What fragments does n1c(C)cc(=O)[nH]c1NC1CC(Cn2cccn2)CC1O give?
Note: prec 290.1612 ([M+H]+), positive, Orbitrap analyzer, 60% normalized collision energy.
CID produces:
peaks <- data.frame(mz = c(204.114, 176.083, 138.067, 126.067, 122.061, 109.040, 108.056, 97.065, 96.081, 95.049, 83.061, 81.045, 79.054, 77.039, 69.045, 67.054),
  i = c(44, 49, 85, 999, 180, 146, 78, 105, 102, 221, 140, 59, 914, 85, 502, 106),
  assignment = c("C11H14N3O+", "C9H10N3O+", "C6H8N3O+", "C5H8N3O+", "C7H8NO+", "C5H5N2O+", "C5H6N3+", "C6H9O+", "C6H10N+", "C6H7O+", "C4H7N2+", "C4H5N2+", "C6H7+", "C6H5+", "C3H5N2+", "C5H7+"))
